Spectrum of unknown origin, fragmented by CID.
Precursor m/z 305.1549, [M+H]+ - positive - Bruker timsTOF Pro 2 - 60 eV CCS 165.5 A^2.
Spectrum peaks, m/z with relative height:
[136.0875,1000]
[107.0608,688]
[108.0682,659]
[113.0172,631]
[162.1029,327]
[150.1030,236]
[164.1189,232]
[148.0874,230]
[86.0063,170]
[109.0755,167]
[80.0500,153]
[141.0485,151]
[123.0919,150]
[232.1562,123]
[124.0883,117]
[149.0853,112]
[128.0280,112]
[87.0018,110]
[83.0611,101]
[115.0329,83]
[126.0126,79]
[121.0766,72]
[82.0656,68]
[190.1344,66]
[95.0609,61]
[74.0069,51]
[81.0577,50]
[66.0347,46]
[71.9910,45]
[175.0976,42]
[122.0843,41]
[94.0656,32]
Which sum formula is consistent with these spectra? C14H20N6S
Connectivity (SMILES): Cc1cc(N2CCCN(c3nc(C)ns3)CC2)nc(C)n1
